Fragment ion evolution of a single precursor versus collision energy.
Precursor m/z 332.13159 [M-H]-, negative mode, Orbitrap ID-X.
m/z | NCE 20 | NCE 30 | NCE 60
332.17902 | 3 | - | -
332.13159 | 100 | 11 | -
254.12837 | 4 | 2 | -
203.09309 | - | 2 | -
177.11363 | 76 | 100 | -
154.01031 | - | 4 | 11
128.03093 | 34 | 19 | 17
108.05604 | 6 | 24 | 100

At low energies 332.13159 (C16H16F2N5O-) dominates the spectrum; 108.05604 (C5H6N3-) does so at high energies.
What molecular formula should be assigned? C16H17F2N5O
Identify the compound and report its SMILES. Cc1ccc(N2CCN(C(=O)Nc3cc(F)cc(F)c3)CC2)nn1
